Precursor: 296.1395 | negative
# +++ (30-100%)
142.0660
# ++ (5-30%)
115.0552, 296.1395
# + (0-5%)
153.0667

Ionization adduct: [M-H]-
Determine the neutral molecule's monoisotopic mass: 297.1477
Proposed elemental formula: C17H19N3O2
Major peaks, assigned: 153.0667 C7H9N2O2-, 142.0660 C10H8N-
Structure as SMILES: O=C(NCC(=O)N1CCCC1)Nc1ccc2ccccc2c1
Which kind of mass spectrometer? Orbitrap ID-X, MSn scans merged into one pseudo-MS2
Collision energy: NCE 15/20/40/60 merged
